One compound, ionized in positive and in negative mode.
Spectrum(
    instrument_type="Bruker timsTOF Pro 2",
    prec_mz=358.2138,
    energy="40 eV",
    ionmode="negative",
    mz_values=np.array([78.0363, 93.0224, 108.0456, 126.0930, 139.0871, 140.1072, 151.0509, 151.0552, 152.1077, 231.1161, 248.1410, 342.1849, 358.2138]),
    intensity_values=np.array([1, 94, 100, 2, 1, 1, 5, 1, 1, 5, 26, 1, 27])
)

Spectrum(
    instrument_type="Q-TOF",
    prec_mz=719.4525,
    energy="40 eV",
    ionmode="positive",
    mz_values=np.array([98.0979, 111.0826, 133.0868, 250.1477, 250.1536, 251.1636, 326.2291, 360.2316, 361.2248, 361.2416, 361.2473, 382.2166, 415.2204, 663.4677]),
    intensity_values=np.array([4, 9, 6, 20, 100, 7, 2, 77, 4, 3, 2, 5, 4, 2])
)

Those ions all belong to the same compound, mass 359.2211 from 358.2138 as [M-H]-; 359.2226 from 719.4525 as [2M+H]+.
- Suggest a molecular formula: C20H29N3O3
- Major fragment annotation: from the [M-H]- precursor, 248.1410 C13H18N3O2-, 151.0509 C7H7N2O2-, 108.0456 C6H6NO-, 93.0224 C5H3NO-
- In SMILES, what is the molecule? CCC1(C)CC1C(=O)N1CC(NC(=O)c2cncc(OC)c2)CCC1C
